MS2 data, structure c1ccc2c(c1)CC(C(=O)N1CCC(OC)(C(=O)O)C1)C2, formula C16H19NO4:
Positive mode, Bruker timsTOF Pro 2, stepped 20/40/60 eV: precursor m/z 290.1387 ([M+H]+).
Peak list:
<5%: 86.060 [C4H8NO+] / 145.065 [C10H9O+] | 5-30%: 91.055 [C7H7+] / 100.076 [C5H10NO+] / 290.139 [C16H20NO4+] | >30%: 115.055 [C9H7+] / 117.070 [C9H9+] / 146.082 [C6H12NO3+]
CCS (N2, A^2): 167.0
